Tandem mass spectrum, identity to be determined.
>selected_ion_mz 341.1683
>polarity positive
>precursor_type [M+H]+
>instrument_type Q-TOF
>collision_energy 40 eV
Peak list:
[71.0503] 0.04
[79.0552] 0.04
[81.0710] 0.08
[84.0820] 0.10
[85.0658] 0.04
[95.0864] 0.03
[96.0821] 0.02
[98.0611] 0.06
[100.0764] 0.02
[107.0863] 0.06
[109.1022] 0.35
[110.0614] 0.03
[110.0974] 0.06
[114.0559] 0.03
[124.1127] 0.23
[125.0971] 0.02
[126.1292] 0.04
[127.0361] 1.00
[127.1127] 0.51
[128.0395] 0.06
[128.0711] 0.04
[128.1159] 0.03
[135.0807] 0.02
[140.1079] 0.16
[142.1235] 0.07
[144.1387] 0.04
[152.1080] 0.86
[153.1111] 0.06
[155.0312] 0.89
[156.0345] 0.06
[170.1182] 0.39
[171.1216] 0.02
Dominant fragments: 170.1182 C9H16NO2+; 155.0312 C8H5F2O+; 140.1079 C8H14NO+; 127.1127 C8H15O+; 127.0361 C7H5F2+; 124.1127 C8H14N+; 109.1022 C8H13+; 84.0820 C5H10N+
m/z 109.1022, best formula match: C8H13+
Seeing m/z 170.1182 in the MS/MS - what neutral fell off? C8H7F2NO
Assigned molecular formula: C17H22F2N2O3
How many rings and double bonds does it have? 7
Inferred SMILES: O=C(NCCCC1CCCCO1)NC1COc2cc(F)cc(F)c21
